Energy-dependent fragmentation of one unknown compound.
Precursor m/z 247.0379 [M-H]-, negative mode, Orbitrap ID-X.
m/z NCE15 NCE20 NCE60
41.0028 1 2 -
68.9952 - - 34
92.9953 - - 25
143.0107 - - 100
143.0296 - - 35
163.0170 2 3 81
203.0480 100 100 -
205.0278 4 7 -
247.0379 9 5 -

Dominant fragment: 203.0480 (C10H7F4-) at low energy, 143.0107 (C7H2F3-) at high energy.
Q: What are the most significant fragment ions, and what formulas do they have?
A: 203.0480 C10H7F4-, 163.0170 C7H3F4-, 143.0296 C10H4F-, 143.0107 C7H2F3-, 68.9952 CF3-
Q: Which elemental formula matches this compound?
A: C11H8F4O2
Q: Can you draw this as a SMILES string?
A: O=C(O)C1(c2cc(F)cc(C(F)(F)F)c2)CC1
